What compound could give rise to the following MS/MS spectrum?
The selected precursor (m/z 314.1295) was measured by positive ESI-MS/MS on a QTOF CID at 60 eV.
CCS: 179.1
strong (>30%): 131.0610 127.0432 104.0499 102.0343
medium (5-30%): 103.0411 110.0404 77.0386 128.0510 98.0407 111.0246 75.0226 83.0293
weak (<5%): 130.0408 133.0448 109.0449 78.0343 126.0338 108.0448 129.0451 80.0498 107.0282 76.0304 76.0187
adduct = [M+H]+
neutral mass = 313.1227
precursor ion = C17H17FN3O2+
fragments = 127.0432 C6H6FNO+, 104.0499 C7H6N+, 102.0343 C7H4N+
diagnostic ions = 109.0449 = fluorobenzyl, 77.0386 = phenyl
formula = C17H16FN3O2
rdbe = 11
groups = amide; aniline nitrogen; nitrile; benzene ring; aryl fluoride
smiles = CCOc1cc(F)ccc1NC(=O)CNc1ccc(C#N)cc1
name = 2-[(4-cyanophenyl)amino]-N-(2-ethoxy-4-fluorophenyl)acetamide
